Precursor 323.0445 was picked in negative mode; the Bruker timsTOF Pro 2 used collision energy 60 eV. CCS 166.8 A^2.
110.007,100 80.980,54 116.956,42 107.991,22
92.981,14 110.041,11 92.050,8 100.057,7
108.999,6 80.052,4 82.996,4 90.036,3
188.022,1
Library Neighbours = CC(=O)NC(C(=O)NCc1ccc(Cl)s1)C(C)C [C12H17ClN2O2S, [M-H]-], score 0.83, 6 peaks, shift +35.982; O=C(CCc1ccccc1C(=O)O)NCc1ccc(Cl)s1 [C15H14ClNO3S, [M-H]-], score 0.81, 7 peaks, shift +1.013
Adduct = [M-H]-
Neutral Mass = 324.0511
Formula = C12H15ClF2N2O2S
Fragments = 110.041 C6H5FN-, 110.007 C5H4NS-, 107.991 C5H2NS-, 100.057 C5H7FN-, 82.996 C4H3S-, 80.980 C4HS-
Smiles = O=C(NCc1ccc(Cl)s1)N1CCC(F)(F)C(CO)C1
